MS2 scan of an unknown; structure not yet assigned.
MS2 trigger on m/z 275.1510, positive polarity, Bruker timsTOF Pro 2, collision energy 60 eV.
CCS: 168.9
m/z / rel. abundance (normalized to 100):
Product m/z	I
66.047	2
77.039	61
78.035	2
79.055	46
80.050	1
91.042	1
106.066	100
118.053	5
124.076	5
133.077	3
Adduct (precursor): [M+H]+. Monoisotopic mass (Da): 274.1430. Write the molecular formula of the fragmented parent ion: C14H19N4O2+. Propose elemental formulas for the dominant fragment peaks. 118.053 C7H6N2+, 106.066 C7H8N+, 77.039 C6H5+. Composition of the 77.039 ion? C6H5+. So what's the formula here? C14H18N4O2. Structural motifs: amide; pyridine. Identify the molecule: 4-ethyl-N-[2-(5-methyl-1,2,4-oxadiazol-3-yl)propan-2-yl]pyridine-2-carboxamide. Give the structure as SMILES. CCc1ccnc(C(=O)NC(C)(C)c2noc(C)n2)c1.
